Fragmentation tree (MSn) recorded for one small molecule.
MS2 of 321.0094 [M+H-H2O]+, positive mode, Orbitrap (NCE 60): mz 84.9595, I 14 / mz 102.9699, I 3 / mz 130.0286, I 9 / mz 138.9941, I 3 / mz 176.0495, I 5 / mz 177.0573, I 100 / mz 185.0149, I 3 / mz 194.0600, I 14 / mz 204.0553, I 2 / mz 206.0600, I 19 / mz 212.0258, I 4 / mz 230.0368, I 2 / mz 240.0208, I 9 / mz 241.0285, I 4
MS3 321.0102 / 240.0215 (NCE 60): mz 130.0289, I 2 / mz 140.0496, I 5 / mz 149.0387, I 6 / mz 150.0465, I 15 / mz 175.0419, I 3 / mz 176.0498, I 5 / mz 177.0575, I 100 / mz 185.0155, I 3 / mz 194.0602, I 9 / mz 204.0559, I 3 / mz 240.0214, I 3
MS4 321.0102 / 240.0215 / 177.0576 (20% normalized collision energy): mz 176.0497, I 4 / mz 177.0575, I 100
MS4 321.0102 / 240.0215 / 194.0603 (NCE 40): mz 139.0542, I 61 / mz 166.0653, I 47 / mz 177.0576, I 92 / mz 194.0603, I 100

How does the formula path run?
C14H10ClN2O3S+, minus H3NO2S gives C14H7ClNO+, minus CClO gives C13H7N+
{"formula": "C14H11ClN2O4S", "smiles": "NS(=O)(=O)c1cc(C2(O)NC(=O)c3ccccc32)ccc1Cl", "name": "chlorthalidone"}
